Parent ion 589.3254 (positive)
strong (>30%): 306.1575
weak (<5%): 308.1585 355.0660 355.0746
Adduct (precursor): [2M+Na]+. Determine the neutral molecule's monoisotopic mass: 283.1685. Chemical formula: C17H21N3O. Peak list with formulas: 306.1575 C17H21N3NaO+. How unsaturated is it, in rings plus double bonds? 9. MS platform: Bruker timsTOF Pro 2. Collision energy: 20 eV. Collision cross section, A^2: 230.4.
